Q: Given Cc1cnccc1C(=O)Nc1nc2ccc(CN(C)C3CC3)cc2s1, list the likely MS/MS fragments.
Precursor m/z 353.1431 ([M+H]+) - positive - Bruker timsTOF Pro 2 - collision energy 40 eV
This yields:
> 30 %: [92.0501 [C6H6N+],120.0452 [C7H6NO+]]
5–30 %: [282.0683 [C15H12N3OS+]]
≤ 5 %: [65.0387 [C5H5+],163.0319 [C8H7N2S+],164.0174]
